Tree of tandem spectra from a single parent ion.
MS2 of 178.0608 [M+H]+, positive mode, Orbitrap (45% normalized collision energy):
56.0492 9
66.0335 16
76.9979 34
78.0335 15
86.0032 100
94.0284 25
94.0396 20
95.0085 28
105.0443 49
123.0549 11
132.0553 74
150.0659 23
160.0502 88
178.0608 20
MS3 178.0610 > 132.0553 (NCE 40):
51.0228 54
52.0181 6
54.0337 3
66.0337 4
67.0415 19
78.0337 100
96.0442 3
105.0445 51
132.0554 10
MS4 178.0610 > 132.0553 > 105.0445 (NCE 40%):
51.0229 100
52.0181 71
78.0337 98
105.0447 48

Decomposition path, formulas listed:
C8H8N3O2+ -(CH2O2)-> C7H6N3+ -(CHN)-> C6H5N2+
FORMULA: C8H7N3O2
SMILES: Cc1c(C(=O)O)cnc2ccnn12
NAME: 7-methylpyrazolo[1,5-a]pyrimidine-6-carboxylic acid
